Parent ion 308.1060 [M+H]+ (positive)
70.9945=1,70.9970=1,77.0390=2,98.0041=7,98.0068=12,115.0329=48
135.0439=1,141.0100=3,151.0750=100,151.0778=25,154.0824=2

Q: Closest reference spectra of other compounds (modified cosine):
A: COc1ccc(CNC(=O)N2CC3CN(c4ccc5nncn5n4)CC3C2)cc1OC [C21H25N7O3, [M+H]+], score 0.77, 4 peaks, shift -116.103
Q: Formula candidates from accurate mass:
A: C14H17N3O3S (-1.1 ppm), C11H16ClF2N5O (-7.9 ppm), C12H14FN7S (-9.2 ppm); 47 CHNOPSFCl formulas within 10 ppm
Q: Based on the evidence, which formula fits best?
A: C14H17N3O3S
Q: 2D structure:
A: COc1ccc(CNC(=O)NCc2cscn2)cc1OC
Q: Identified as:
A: 1-[(3,4-dimethoxyphenyl)methyl]-3-[(1,3-thiazol-4-yl)methyl]urea
Q: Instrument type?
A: Bruker timsTOF Pro 2
Q: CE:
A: 20 eV
Q: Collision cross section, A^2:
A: 243.5
